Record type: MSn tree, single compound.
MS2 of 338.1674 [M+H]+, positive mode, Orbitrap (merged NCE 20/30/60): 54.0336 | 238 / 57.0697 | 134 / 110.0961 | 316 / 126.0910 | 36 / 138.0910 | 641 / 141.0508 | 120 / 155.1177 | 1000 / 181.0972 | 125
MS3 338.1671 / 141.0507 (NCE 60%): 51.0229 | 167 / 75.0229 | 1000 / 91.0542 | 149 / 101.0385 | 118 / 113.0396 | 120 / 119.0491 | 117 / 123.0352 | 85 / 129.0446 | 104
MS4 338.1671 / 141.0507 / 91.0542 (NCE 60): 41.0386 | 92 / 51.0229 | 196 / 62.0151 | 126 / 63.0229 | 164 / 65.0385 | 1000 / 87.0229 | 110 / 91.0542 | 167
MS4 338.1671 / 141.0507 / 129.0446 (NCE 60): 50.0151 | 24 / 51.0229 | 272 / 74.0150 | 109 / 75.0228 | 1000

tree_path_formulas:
C17H22F2N3O2+, minus C9H15N3O2 gives C8H7F2+, minus CF2 gives C7H7+
Question: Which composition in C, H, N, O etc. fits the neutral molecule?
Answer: C17H21F2N3O2
Question: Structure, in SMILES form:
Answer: CC(NC(=O)NCc1nc(C(C)(C)C)co1)c1cccc(F)c1F
